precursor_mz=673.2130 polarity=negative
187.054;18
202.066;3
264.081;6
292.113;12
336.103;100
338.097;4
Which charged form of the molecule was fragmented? [2M-H]-
Mass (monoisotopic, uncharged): 337.1096
What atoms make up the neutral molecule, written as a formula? C15H19N3O4S
Chemical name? 3-(1-ethyl-3,5-dimethyl-1H-pyrazole-4-sulfonamido)-2-methylbenzoic acid
Can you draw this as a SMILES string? CCn1nc(C)c(S(=O)(=O)Nc2cccc(C(=O)O)c2C)c1C
Instrument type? Bruker timsTOF Pro 2
Which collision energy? 20/40/60 eV combined
CCS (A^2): 240.7
